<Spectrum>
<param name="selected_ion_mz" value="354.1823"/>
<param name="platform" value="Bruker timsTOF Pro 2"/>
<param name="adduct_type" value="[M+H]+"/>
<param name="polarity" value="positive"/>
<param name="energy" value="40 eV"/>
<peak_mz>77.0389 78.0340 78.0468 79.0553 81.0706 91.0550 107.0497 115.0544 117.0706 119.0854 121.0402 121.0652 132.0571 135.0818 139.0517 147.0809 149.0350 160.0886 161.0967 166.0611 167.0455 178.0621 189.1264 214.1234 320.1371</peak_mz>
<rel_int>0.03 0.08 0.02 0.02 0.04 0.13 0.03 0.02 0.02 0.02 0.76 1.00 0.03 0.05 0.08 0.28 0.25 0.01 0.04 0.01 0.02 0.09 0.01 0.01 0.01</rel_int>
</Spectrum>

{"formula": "C20H23N3O3", "smiles": "COc1ccc(C2CCCCCN2C(=O)c2ccc(C(N)=O)cn2)cc1"}
